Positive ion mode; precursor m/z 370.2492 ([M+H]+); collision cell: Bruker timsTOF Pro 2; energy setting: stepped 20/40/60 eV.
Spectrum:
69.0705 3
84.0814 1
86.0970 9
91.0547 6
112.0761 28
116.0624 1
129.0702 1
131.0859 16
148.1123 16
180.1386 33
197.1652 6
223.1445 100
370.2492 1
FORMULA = C22H31N3O2
SMILES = O=C(NC1CCC(C(=O)N2CCCCC2)C1)NC1CCC1c1ccccc1
